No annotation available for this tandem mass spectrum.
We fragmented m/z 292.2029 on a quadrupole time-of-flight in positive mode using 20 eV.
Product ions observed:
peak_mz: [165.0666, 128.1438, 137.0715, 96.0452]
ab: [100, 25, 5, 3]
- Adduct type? [M+H]+
- Anyone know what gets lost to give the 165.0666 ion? C8H17N
- Which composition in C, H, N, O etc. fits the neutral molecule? C16H25N3O2
- In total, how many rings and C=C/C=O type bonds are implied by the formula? 6
- Any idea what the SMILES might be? Cc1nc(C)c(CC(=O)N(CCC(C)C)C2CC2)c(=O)[nH]1
- Any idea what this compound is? N-cyclopropyl-2-(2,4-dimethyl-6-oxo-1,6-dihydropyrimidin-5-yl)-N-(3-methylbutyl)acetamide
